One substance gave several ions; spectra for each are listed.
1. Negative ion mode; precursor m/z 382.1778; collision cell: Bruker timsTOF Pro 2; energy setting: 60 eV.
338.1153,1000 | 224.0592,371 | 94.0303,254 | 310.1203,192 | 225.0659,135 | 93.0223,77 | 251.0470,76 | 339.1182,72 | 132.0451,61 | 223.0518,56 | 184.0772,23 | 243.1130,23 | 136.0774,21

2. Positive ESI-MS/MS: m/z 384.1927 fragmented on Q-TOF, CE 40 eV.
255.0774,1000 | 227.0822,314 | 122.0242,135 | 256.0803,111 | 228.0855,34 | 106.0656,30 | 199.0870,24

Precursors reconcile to 383.1851 from 382.1778 as [M-H]-; 383.1854 from 384.1927 as [M+H]+.
Question: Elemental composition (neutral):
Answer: C21H25N3O4
Question: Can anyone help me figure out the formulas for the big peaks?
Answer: from the [M+H]+ precursor, 255.0774 C14H11N2O3+; 227.0822 C13H11N2O2+; 122.0242 C6H4NO2+; 106.0656 C7H8N+
Question: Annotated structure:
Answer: Cc1ccc(NC(=O)c2ccc(OC(C)C)nc2)cc1C(=O)N1CCOCC1
